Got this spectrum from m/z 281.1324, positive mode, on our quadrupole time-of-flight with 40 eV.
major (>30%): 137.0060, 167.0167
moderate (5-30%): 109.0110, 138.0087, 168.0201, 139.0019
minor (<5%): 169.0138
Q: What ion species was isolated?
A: [M+H]+
Q: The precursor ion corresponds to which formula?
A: C14H21N2O2S+
Q: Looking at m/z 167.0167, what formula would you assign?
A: C8H7O2S+
Q: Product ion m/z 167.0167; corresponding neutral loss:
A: C6H14N2
Q: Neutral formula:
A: C14H20N2O2S
Q: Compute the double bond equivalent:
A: 6
Q: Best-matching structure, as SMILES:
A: O=C(c1cc2c(s1)CCOC2)N1CC(C)NC(C)C1
